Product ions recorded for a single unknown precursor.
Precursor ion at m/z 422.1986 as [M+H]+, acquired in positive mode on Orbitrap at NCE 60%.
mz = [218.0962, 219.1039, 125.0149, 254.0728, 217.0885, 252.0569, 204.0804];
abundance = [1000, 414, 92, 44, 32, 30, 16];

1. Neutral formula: C25H28ClN3O
2. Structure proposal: O=C(NC1CC1)C1CCN(Cc2cc3ccccc3n2Cc2cccc(Cl)c2)CC1
3. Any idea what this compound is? 1-({1-[(3-CHLOROPHENYL)METHYL]-1H-INDOL-2-YL}METHYL)-N-CYCLOPROPYLPIPERIDINE-4-CARBOXAMIDE
